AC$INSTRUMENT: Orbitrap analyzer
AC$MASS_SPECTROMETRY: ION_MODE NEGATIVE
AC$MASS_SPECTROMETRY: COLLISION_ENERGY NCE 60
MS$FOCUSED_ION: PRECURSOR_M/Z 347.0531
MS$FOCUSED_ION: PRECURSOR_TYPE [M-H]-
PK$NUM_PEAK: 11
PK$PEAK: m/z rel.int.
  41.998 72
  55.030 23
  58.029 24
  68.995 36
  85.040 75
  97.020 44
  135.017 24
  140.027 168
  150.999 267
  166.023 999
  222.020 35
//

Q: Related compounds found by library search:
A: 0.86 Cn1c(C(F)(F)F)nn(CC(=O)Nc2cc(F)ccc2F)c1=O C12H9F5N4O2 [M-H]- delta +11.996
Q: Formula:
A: C13H12ClF3N4O2
Q: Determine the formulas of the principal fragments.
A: 140.027 C5H3FN3O-; 68.995 CF3-; 41.998 CNO-
Q: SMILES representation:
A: FC(F)(F)c1nn(CC(=O)Nc2ccc(C)c(Cl)c2)c(=O)n1C
